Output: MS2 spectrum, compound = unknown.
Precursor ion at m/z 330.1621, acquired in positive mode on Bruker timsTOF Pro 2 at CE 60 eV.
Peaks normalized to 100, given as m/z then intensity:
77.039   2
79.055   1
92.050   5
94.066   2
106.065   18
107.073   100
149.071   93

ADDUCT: [M+H]+
FORMULA: C18H20FN3O2
GROUPS: urea; benzene ring; pyridine; morpholine; aryl fluoride
SMILES: Cc1ccc(CNC(=O)N2CCOC(c3cccc(F)c3)C2)cn1
